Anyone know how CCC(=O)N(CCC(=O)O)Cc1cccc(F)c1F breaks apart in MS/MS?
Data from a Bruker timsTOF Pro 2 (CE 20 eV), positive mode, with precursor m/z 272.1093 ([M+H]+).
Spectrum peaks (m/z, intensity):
127.0358/20.0% "C7H5F2+",128.0713/2.6% "C6H10NO2+",156.0626/94.4% "C8H8F2N+",198.0728/12.6% "C10H10F2NO+",212.0884/5.0% "C11H12F2NO+",214.0334/2.6%,216.0833/100.0% "C10H12F2NO2+",254.0993/15.0% "C13H14F2NO2+",272.1094/2.5% "C13H16F2NO3+"
CCS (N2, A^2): 153.8
